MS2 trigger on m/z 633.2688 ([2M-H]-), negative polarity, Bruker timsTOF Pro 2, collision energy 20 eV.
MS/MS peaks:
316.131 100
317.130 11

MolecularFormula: C16H19N3O4
Which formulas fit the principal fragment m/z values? 316.131 C16H18N3O4-
